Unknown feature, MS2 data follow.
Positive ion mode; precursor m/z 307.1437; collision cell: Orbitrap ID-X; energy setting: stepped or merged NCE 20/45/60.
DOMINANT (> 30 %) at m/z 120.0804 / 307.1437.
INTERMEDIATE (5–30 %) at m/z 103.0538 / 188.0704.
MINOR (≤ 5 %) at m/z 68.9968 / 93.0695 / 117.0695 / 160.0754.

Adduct [M+H]+ -> M = 307.1437 - 1.0073 = 306.1364 Da
Considering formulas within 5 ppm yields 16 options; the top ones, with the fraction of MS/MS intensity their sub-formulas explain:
C9H16F2N8O2 0.0 ppm, 100%
C19H18N2O2 -1.3 ppm, 100%
C10H20FN6O2P -1.7 ppm, 98%
Equal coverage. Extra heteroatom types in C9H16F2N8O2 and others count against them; C19H18N2O2 stands (-1.3 ppm, RDBE 12).
Fragment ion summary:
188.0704 C11H10NO2+, loss of C8H9N
120.0804 C8H10N+, loss of C11H9NO2
103.0538 C8H7+, loss of C11H12N2O2
The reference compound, c1ccc(C2COC(CC3=NC(c4ccccc4)CO3)=N2)cc1, has the formula C19H18N2O2.
